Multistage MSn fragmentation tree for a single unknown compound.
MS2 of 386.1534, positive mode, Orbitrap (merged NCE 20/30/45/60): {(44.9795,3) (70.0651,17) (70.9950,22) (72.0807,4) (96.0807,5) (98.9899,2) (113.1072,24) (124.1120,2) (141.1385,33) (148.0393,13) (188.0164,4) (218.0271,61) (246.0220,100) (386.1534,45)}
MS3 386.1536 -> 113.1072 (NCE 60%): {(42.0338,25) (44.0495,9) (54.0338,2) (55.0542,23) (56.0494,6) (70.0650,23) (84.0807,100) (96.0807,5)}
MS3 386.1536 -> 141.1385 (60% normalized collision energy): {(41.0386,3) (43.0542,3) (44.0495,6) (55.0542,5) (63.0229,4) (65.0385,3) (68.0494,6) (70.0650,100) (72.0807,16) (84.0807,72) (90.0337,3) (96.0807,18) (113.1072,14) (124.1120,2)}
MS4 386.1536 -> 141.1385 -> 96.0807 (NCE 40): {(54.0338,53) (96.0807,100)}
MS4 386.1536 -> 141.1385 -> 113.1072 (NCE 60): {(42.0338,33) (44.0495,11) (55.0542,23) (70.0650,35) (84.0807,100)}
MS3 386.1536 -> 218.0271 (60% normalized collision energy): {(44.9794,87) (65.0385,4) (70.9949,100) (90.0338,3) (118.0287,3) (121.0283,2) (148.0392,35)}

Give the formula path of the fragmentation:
C20H24N3O3S+ -(C14H11NO3S)-> C6H13N2+
C20H24N3O3S+ -(C12H7NO3S)-> C8H17N2+ -(C2H7N)-> C6H10N+
C20H24N3O3S+ -(C12H7NO3S)-> C8H17N2+ -(C2H4)-> C6H13N2+
C20H24N3O3S+ -(C9H16N2O)-> C11H8NO2S+
{"adduct": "[M+H]+", "formula": "C20H23N3O3S", "smiles": "O=C(Cc1csc(-c2ccc3c(c2)OCO3)n1)N1CCC(N2CCCC2)C1"}
